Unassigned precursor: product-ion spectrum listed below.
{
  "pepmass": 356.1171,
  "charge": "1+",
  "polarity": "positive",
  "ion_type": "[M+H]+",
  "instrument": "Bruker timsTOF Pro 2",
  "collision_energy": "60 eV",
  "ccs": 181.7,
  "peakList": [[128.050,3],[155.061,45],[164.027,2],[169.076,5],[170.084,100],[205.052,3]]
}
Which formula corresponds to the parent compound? C19H18ClN3O2. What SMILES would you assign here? Cn1ccnc1C(NC(=O)COc1ccccc1)c1ccc(Cl)cc1.
